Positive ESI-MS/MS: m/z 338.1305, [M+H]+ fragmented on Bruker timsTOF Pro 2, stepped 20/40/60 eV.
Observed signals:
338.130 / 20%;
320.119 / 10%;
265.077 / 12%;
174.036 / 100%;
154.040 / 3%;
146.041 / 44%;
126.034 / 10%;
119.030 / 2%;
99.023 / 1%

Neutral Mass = 337.1227
Precursor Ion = C19H17FN3O2+
Fragments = 320.119 C19H15FN3O+, 265.077 C16H10FN2O+, 174.036 C10H5FNO+, 146.041 C9H5FN+, 126.034 C9H4N+
Neutral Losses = H2O (water) to 320.119
Formula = C19H16FN3O2
Rdbe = 13
Groups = amide, benzene ring, pyridine, aryl fluoride
Smiles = CC(=O)N(C)c1ccc(NC(=O)c2cc(F)cc3cccnc23)cc1
